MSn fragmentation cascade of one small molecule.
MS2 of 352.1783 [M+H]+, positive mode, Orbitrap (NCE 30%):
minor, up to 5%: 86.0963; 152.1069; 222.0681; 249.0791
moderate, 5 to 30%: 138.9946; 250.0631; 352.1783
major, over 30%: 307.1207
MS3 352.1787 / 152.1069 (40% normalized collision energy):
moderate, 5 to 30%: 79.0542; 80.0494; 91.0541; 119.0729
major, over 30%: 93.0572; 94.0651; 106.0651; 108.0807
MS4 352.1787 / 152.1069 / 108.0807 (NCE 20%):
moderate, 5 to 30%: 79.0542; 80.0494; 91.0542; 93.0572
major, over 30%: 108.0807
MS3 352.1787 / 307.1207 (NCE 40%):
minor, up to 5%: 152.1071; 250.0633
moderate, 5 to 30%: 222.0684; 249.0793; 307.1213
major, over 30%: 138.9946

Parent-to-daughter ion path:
C18H27ClN3O2+, minus C9H13ClN2O gives C9H14NO+, minus C2H4O gives C7H10N+
C18H27ClN3O2+, minus C2H7N gives C16H20ClN2O2+
Deduce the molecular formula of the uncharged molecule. C18H26ClN3O2
Structural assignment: CN(C)CCCNC(=O)C1CCN(C(=O)c2ccccc2Cl)CC1
